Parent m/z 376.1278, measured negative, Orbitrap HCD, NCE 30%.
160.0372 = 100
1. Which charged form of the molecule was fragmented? [M-H]-
2. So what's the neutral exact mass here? 377.1351
3. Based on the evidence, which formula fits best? C19H18F3N3O2
4. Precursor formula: C19H17F3N3O2-
5. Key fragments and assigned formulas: 160.0372 C7H5F3N-
6. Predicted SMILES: O=C(NCC1CC(=O)N(c2ccccc2)C1)Nc1ccccc1C(F)(F)F
